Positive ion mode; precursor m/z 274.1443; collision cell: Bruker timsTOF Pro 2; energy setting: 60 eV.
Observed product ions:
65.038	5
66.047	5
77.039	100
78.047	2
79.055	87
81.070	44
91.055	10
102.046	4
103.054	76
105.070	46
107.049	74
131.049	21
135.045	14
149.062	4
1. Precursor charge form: [M+H]+
2. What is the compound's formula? C16H19NO3
3. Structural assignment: O=C(CCc1ccc(C(=O)O)cc1)NCC1CC=CC1
